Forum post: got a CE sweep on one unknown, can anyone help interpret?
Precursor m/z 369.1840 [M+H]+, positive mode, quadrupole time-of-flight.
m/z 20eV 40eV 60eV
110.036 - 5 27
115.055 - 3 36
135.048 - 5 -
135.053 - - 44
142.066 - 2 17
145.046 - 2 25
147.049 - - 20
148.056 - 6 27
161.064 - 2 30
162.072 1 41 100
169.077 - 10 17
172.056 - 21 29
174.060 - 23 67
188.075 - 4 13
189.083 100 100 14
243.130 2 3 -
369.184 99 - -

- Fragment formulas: 189.083 C11H10FN2+; 188.075 C11H9FN2+; 174.060 C10H7FN2+; 172.056 C11H7FN+; 110.036 C4H4N3O+
- MolecularFormula: C19H21FN6O
- Any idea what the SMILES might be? Cn1cnc(C(=O)N2Cc3cnn(-c4ccc(F)cc4)c3CC(C)(C)C2)n1
